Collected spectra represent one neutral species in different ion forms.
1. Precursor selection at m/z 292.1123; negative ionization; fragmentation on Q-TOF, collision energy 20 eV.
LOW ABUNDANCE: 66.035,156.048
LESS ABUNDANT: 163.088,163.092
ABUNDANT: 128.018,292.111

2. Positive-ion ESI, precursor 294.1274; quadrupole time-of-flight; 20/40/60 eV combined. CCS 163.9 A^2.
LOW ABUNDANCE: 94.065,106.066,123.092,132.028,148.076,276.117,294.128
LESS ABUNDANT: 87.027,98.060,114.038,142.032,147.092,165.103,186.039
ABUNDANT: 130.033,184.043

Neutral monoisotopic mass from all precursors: 293.1196 from 292.1123 as [M-H]-; 293.1201 from 294.1274 as [M+H]+.
Formula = C14H19N3O2S
Fragments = from the [M+H]+ precursor, 184.043 C8H10NO2S+, 142.032 C6H8NOS+, 130.033 C5H8NOS+, 114.038 C5H8NS+, 98.060 C5H8NO+
Smiles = Cc1sc(=O)n(CCC(=O)NCCn2cccc2)c1C
